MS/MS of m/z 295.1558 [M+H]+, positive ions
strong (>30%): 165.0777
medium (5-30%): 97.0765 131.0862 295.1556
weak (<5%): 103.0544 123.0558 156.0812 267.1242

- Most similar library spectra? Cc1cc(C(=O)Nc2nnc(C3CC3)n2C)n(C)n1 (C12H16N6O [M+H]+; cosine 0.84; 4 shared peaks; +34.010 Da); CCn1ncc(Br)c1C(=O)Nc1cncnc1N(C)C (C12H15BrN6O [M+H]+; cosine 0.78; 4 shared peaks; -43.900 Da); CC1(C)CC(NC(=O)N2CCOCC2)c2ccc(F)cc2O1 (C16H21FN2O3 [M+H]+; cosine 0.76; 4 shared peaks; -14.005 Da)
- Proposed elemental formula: C17H18N4O
- Fragment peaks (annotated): 165.0777 C7H9N4O+, 131.0862 C10H11+, 97.0765 C5H9N2+
- Substructures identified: benzene ring, pyrazole
- Translate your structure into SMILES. Cc1cnn(C)c1-c1nc(C2(c3ccccc3)CCC2)no1
- Instrument: Bruker timsTOF Pro 2
- Energy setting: 20 eV
- CCS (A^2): 176.0
